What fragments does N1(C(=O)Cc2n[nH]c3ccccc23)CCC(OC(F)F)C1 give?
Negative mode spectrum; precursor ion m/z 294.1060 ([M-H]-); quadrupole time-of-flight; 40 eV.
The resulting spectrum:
(101.0398 999)
(117.0466 27)
(129.0453 592) C8H5N2-
(131.0607 511) C8H7N2-
(157.0407 993) C9H5N2O-
(184.0887 25)
(226.0987 179) C13H12N3O-
